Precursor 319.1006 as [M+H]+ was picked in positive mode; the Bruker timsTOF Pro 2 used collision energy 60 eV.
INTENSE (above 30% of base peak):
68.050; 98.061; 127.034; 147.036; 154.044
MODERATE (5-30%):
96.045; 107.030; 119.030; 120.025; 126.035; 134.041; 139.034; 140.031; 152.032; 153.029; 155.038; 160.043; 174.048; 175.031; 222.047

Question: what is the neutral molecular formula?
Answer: C15H12F2N4O2
Question: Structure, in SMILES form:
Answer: Cc1nc(C)c(C(=O)Nc2cc(-c3c(F)cccc3F)[nH]n2)o1
